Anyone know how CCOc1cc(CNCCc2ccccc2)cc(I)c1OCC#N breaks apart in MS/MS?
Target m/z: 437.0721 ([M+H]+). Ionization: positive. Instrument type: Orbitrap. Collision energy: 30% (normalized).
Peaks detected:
	149.0591(2)
	232.9456(7)
	259.9564(6)
	260.9407(7)
	275.9640(11)
	287.9516(3)
	315.9828(100)
